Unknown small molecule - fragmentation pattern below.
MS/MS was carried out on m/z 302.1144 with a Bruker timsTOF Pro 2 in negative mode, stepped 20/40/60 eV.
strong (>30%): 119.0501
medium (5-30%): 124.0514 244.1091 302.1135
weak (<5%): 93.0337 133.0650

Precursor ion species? [M-H]-
Neutral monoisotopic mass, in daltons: 303.1219
Ion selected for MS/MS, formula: C15H16N3O4-
For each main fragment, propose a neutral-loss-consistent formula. 244.1091 C13H14N3O2-, 124.0514 C5H6N3O-, 119.0501 C8H7O-
Formula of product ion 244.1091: C13H14N3O2-
What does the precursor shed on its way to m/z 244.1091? C2H2O2
Best-fit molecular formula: C15H17N3O4
Number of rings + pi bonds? 9
Which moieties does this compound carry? carboxylic acid; amide; benzene ring; imidazole
Identity: 2-(4-{1-[(1-methyl-1H-imidazol-4-yl)formamido]ethyl}phenoxy)acetic acid
Inferred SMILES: C(=O)(NC(C)c1ccc(OCC(=O)O)cc1)c1cn(C)cn1
